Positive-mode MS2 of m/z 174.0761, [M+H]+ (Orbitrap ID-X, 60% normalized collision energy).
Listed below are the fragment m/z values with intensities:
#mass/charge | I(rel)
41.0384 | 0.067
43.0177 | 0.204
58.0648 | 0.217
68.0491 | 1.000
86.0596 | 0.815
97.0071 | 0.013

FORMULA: C7H11NO4
SMILES: CC(=O)N1CC(O)CC1C(=O)O
